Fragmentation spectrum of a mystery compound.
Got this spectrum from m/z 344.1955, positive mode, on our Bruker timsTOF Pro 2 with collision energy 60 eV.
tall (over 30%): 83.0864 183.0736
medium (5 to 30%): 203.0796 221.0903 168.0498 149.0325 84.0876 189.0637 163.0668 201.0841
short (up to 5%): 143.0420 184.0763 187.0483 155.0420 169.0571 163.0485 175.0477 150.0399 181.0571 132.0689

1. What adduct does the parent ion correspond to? [M+H]+
2. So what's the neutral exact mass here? 343.1871
3. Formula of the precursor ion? C17H25F3N3O+
4. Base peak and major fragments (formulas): 203.0796 C9H10F3N2+; 189.0637 C8H8F3N2+; 187.0483 C8H6F3N2+; 168.0498 C8H6F2N2+; 163.0668 C9H8FN2+; 149.0325 C5H4F3N2+; 143.0420 C6H5F2N2+; 83.0864 C6H11+
5. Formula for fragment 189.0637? C8H8F3N2+
6. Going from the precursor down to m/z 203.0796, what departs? C8H15NO
7. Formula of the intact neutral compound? C17H24F3N3O
8. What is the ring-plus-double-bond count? 6
9. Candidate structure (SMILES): c12nc(C(F)(F)F)cn1CC(CN(C)C(=O)C1(C)CCCC1)CC2
